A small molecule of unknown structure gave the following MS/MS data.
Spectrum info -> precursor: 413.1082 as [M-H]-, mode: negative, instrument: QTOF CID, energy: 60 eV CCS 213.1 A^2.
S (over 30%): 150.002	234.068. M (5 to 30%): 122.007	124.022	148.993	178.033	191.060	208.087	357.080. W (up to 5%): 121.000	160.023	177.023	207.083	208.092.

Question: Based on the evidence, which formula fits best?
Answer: C23H18N4O2S
Question: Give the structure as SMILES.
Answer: O=C1CCSc2ccc(C(=O)Nc3cccc(-c4nc5ccccc5[nH]4)c3)cc2N1
